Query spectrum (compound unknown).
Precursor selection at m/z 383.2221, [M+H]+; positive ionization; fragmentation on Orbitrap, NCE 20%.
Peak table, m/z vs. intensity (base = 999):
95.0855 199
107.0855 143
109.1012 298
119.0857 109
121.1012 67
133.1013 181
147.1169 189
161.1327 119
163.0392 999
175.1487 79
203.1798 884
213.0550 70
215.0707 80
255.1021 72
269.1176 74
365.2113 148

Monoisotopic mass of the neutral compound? 382.2144
Composition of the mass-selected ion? C24H31O4+
Exercise: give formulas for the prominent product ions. 203.1798 C15H23+, 163.0392 C9H7O3+, 109.1012 C8H13+
Formula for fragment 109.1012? C8H13+
Precursor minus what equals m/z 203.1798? C9H8O4
Molecular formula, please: C24H30O4
What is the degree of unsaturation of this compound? 10
What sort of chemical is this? Phenylpropanoids and polyketides / Coumarins and derivatives
Biosynthesis-based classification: Shikimates and Phenylpropanoids / Coumarins / Simple coumarins
Notes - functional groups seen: alcohol, benzene ring
Any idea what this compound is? Gummosin
2D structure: C=C1CCC2C(C)(C)C(O)CCC2(C)C1COc1ccc2ccc(=O)oc2c1
